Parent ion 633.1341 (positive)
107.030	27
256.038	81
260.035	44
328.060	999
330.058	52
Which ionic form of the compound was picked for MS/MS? [2M+Na]+. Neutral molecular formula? C15H15NO4S. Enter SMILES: CCOC(=O)c1nc(-c2ccc3c(c2)OCCCO3)cs1. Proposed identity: ethyl 4-(3,4-dihydro-2H-1,5-benzodioxepin-7-yl)-1,3-thiazole-2-carboxylate. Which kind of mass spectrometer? Bruker timsTOF Pro 2. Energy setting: 60 eV. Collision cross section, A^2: 232.2.
